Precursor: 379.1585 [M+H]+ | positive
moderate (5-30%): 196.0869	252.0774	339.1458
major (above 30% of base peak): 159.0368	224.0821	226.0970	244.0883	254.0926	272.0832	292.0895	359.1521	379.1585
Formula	C18H20F2N4O3
Fragments	292.0895 C14H12F2N3O2+, 272.0832 C14H11FN3O2+, 159.0368 C6H5F2N2O+
Rdbe	10
Smiles	Cc1ccc(NC(=O)c2cn(C)nc2C(F)F)cc1C(=O)N1CCOCC1
Name	3-(difluoromethyl)-1-methyl-N-[4-methyl-3-(morpholine-4-carbonyl)phenyl]-1H-pyrazole-4-carboxamide
Instrument	Bruker timsTOF Pro 2
Collision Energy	stepped 20/40/60 eV
Ccs	190.7
